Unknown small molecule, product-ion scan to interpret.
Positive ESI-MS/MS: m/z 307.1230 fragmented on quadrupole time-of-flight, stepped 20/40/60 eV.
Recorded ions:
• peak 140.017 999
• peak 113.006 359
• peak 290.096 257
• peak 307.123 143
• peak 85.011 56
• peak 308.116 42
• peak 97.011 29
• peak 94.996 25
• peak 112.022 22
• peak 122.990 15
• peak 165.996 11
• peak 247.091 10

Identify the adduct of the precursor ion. [M+H]+. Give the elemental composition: C14H18N4O2S. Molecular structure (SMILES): NC(=O)c1csc(CNc2nnc(CC3CCCC3)o2)c1. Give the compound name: 5-({[5-(cyclopentylmethyl)-1,3,4-oxadiazol-2-yl]amino}methyl)thiophene-3-carboxamide.
